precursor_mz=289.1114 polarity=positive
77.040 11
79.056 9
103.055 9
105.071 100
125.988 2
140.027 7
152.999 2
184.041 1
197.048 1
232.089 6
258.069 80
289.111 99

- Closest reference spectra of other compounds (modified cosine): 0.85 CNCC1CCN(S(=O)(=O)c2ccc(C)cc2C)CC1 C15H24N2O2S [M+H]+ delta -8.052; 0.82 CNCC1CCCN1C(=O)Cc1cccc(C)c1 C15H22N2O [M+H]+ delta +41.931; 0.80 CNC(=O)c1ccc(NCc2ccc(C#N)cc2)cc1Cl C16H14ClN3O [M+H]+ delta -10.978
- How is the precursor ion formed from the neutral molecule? [M+H]+
- Formulas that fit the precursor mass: C16H17ClN2O (+4.1 ppm), C11H23ClFO3P (-5.6 ppm), C14H13FN4O2 (+6.5 ppm), C12H21N2O2PS (-7.0 ppm), C8H18F2N4O3S (-9.2 ppm); 36 CHNOPSFCl formulas within 10 ppm
- Molecular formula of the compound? C16H17ClN2O
- Which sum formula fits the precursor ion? C16H18ClN2O+
- Assigned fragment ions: 258.069 C15H13ClNO+; 232.089 C14H15ClN+; 140.027 C7H7ClN+; 105.071 C8H9+; 103.055 C8H7+; 79.056 C6H7+; 77.040 C6H5+
- Motif-indicating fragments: 77.040 = phenyl
- Annotation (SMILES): CNC(=O)c1ccc(NCc2cccc(C)c2)cc1Cl
- MS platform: Bruker timsTOF Pro 2
- Collision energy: 20/40/60 eV combined
